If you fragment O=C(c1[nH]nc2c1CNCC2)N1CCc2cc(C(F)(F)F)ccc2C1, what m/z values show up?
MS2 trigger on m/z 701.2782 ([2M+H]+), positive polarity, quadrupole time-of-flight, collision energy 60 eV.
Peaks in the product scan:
mz,intensity,formula
80.0504,88,
150.0664,100,C7H8N3O+
159.0040,10,
CCS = 250.7
